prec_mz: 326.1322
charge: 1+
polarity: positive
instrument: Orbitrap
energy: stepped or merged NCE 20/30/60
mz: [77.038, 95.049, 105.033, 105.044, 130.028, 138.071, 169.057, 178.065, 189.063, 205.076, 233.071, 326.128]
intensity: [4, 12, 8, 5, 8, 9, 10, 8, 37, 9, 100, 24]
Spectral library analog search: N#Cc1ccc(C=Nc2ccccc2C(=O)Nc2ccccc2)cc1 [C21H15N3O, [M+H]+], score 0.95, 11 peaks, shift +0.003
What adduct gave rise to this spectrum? [M+H]+
Which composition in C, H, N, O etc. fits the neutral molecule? C18H19N3OS
Diagnostic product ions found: 77.038 = phenyl
Assigned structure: COc1ccc(NC(=S)NCCc2c[nH]c3ccccc23)cc1
